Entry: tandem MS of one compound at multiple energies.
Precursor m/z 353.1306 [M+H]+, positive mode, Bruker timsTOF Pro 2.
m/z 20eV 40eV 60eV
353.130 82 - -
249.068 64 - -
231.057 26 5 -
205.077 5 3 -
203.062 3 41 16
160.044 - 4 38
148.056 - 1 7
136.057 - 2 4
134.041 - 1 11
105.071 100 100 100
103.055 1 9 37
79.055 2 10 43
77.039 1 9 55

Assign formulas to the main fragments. 249.068 C12H10FN2O3+; 231.057 C12H8FN2O2+; 203.062 C11H8FN2O+; 160.044 C9H5FN2+; 79.055 C6H7+; 77.039 C6H5+. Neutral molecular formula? C20H17FN2O3. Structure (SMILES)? Cc1cc(=O)c(C(=O)OCCc2ccccc2)nn1-c1ccccc1F. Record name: 2-phenylethyl 1-(2-fluorophenyl)-6-methyl-4-oxo-1,4-dihydropyridazine-3-carboxylate.
